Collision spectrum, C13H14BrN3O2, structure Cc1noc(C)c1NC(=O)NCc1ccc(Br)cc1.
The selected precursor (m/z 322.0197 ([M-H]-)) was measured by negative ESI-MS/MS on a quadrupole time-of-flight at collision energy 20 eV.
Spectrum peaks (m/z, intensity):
1) peak_mz: 78.920 RelativeIntensity: 0.38 ion: Br-
2) peak_mz: 111.055 RelativeIntensity: 0.02 ion: C5H7N2O-
3) peak_mz: 280.991 RelativeIntensity: 1.00
4) peak_mz: 282.994 RelativeIntensity: 0.18
Collision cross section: 180.6
